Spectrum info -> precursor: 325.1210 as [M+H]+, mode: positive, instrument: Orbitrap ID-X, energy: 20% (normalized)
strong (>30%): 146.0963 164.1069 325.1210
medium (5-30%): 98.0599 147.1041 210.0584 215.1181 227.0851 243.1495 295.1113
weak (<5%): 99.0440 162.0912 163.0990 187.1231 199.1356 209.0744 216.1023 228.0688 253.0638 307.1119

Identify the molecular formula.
C15H20N2O4S
Compound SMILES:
CN1CCCc2ccc(S(=O)(=O)NC(=O)C3(C)COC3)cc21
